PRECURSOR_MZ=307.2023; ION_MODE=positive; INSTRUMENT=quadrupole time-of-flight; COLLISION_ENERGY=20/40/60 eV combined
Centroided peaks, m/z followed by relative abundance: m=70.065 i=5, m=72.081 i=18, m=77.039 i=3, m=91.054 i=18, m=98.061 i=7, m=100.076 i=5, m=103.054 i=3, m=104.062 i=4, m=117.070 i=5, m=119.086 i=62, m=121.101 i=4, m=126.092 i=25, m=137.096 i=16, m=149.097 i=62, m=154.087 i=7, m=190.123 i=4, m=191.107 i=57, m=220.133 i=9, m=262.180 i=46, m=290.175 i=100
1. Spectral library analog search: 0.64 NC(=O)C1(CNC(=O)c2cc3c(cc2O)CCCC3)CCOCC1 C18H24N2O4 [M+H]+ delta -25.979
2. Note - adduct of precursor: [M+H]+
3. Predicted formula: C17H26N2O3
4. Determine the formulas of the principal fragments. 290.175 C17H24NO3+, 262.180 C16H24NO2+, 191.107 C12H15O2+, 149.097 C10H13O+, 119.086 C9H11+
5. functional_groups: amide, benzene ring
6. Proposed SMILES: Cc1cc(C)c(C)c(OCCC(=O)NCC(C)(C)C(N)=O)c1
